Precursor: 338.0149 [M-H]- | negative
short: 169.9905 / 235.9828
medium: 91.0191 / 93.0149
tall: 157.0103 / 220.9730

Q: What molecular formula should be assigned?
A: C11H11F2NO7S
Q: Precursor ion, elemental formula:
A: C11H10F2NO7S-
Q: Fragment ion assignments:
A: 157.0103 C7H3F2O2-, 93.0149 C6H2F-, 91.0191 C6H3O-
Q: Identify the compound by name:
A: (2S,3S)-2-(2,2-difluoro-1,3-dioxaindane-5-sulfonamido)-3-hydroxybutanoic acid
Q: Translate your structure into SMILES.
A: CC(O)C(NS(=O)(=O)c1ccc2c(c1)OC(F)(F)O2)C(=O)O
Q: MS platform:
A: Bruker timsTOF Pro 2
Q: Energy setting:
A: 40 eV
Q: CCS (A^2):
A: 164.2
